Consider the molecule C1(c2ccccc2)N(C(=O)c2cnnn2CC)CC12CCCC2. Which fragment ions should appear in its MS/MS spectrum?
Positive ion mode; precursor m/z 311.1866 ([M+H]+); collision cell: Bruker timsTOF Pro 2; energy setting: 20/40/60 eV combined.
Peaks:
68.0133 31
69.0083 50
91.0545 44 C7H7+
96.0196 323 C3H2N3O+
97.0401 55
125.0462 84 C4H5N4O+
129.0701 35 C10H9+
153.0778 999 C6H9N4O+
311.1873 603 C18H23N4O+
